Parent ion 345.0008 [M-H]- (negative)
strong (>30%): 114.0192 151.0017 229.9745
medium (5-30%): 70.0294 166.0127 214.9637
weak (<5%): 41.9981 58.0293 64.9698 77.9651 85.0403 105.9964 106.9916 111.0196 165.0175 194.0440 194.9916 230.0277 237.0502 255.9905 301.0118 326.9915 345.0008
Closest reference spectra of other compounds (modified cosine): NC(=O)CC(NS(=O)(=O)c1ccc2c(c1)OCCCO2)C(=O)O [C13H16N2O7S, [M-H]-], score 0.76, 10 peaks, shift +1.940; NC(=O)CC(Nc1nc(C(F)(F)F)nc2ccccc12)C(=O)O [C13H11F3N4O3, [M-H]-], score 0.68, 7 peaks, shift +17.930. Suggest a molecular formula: C12H11FN2O5S2. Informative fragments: 41.9981 = cyanate. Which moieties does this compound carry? carboxylic acid, amide, sulfonamide, benzene ring, thiophene, aryl fluoride. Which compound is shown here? (2S)-3-carbamoyl-2-(5-fluoro-1-benzothiophene-2-sulfonamido)propanoic acid. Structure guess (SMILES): C(=O)(O)C(CC(N)=O)NS(=O)(=O)c1cc2cc(F)ccc2s1. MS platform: Orbitrap ID-X. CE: 30% (normalized).
